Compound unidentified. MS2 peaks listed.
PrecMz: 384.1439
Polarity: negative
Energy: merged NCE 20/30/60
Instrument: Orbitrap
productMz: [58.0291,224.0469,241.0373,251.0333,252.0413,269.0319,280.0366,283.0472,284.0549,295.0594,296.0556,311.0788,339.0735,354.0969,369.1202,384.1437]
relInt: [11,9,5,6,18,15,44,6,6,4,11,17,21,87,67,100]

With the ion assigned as [M-H]-, the free molecule has mass 384.1439 + 1.0073 = 385.1512.
5 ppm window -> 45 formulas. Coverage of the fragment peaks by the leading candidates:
C14H20FN7O5 +0.5 ppm, 100%
C14H26ClF2N5OS -0.8 ppm, 95%
C19H25F2NO3S -3.0 ppm, 97%
C13H24F5NO6 -3.1 ppm, 98%
C21H23NO6 -3.5 ppm, 100%
Fragment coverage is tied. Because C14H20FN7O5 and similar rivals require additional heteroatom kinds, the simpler C21H23NO6 is chosen (-3.5 ppm; RDBE 11).
Explaining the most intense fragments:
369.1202 C20H19NO6-, loss of a methyl radical (CH3)
354.0969 C19H16NO6-, loss of C2H6
339.0735 C18H13NO6-, loss of C3H9
311.0788 C17H13NO5-, loss of C4H9O
252.0413 C15H8O4-, loss of C6H14NO2
Everything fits 3-Desmethylcolchicine, C21H23NO6, SMILES COc1c(O)cc2c(c1OC)-c1ccc(OC)c(=O)cc1C(NC(C)=O)CC2.
NP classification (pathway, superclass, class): Alkaloids > Tyrosine alkaloids
